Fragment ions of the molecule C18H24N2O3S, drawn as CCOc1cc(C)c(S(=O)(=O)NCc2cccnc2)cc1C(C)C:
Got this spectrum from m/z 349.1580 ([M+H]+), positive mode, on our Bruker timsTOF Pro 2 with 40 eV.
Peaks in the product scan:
LARGE: 79.042 [C5H5N+] 107.061 [C6H7N2+] 307.112 [C15H19N2O3S+]
MEDIUM: 80.050 [C5H6N+] 92.050 [C6H6N+] 135.081 [C9H11O+] 149.096 [C10H13O+] 163.112 [C11H15O+] 292.089 [C14H16N2O3S+] 305.096 [C15H17N2O3S+] 321.127 [C16H21N2O3S+] 349.159 [C18H25N2O3S+]
CCS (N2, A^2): 190.9
